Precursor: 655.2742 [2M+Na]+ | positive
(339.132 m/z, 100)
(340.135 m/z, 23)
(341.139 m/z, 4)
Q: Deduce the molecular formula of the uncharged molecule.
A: C17H20N2O4
Q: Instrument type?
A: Bruker timsTOF Pro 2
Q: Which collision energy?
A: 40 eV
Q: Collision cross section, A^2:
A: 237.9
